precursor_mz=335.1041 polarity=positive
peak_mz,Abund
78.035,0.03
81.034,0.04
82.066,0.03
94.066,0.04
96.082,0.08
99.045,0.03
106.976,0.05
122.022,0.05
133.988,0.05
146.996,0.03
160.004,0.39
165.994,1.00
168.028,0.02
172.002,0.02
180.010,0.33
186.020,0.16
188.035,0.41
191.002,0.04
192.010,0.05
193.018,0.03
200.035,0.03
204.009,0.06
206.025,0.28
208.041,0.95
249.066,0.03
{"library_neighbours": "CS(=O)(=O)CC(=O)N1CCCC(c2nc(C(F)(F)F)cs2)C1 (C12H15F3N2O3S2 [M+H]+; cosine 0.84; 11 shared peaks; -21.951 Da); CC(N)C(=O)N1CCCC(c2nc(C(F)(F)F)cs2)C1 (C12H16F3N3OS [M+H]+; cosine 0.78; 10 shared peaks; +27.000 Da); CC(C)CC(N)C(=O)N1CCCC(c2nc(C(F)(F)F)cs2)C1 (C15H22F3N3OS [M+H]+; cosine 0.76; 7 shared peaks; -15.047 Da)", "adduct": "[M+H]+", "formula": "C14H17F3N2O2S", "fragments": "208.041 C8H9F3NS+, 206.025 C8H7F3NS+, 204.009 C8H5F3NS+, 192.010 C7H5F3NS+, 180.010 C6H5F3NS+, 165.994 C5H3F3NS+, 96.082 C6H10N+, 81.034 C5H5O+", "smiles": "FC(F)(F)c1csc(C2CCCN(CC3CC3C(=O)O)C2)n1", "instrument": "Bruker timsTOF Pro 2", "collision_energy": "60 eV", "ccs": "178.9"}
